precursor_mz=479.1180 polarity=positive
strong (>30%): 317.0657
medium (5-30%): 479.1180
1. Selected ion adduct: [M+H]+
2. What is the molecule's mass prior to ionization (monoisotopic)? 478.1111
3. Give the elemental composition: C22H22O12
4. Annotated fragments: 317.0657 C16H13O7+
5. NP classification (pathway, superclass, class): Shikimates and Phenylpropanoids > Flavonoids > Flavones
6. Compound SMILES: COc1c(OC2OC(CO)C(O)C(O)C2O)cc2oc(-c3ccc(O)c(O)c3)cc(=O)c2c1O
7. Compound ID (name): Nepitrin
8. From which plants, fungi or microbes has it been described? Salvia rosmarinus, Pentanema britannicum, Salvia officinalis, among others
9. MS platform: Orbitrap ID-X
10. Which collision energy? NCE 15%
